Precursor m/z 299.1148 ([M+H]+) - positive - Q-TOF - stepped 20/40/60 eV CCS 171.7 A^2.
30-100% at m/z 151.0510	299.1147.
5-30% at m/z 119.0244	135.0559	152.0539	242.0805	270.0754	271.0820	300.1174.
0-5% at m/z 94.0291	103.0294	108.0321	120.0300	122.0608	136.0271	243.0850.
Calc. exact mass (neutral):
298.1066
Which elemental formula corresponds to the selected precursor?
C15H15N4O3+
Which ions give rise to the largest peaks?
271.0820 C13H11N4O3+, 270.0754 C13H10N4O3+, 94.0291 C5H4NO+
m/z 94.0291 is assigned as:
C5H4NO+
Observed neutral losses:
C2H4 (ethylene) to 271.0820
MolecularFormula:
C15H14N4O3
RDBE:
11
What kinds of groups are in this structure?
methoxy, pyridine
Identify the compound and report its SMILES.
c1cnc(OC)cc1-c1noc(-c2ncccc2OCC)n1
